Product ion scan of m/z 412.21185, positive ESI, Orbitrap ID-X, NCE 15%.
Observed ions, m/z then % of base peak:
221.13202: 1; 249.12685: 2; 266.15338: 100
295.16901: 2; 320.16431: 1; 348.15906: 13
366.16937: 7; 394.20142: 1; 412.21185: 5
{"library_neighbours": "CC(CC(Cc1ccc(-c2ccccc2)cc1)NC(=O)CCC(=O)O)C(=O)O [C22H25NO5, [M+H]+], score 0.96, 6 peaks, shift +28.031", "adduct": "[M+H]+", "formula": "C24H29NO5", "smiles": "CCOC(=O)C(C)CC(Cc1ccc(-c2ccccc2)cc1)NC(=O)CCC(=O)O", "name": "Sacubitril"}
